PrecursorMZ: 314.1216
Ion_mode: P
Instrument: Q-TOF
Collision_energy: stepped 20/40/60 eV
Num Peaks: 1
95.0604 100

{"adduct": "[M+H]+", "candidate_formulas": "C16H13F2N5 (+1.3 ppm), C15H18ClF2N3 (-4.5 ppm), C13H17F2N5S (-9.4 ppm); 43 CHNOPSFCl formulas within 10 ppm", "formula": "C16H13F2N5", "fragments": "95.0604 C5H7N2+", "smiles": "CN(Cc1cnn(C)c1)c1c(C#N)cnc2c(F)cc(F)cc12"}
